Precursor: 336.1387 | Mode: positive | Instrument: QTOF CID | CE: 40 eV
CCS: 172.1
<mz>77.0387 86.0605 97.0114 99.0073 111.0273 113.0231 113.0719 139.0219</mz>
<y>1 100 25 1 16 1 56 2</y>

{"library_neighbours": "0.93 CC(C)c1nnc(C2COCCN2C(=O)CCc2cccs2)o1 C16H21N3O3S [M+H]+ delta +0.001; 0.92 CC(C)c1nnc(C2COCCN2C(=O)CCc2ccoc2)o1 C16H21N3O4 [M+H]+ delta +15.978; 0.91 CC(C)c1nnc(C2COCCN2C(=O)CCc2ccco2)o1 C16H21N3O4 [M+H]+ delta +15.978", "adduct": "[M+H]+", "formula": "C16H21N3O3S", "precursor_ion": "C16H22N3O3S+", "smiles": "CC(C)c1nnc(C2COCCN2C(=O)CCc2ccsc2)o1"}
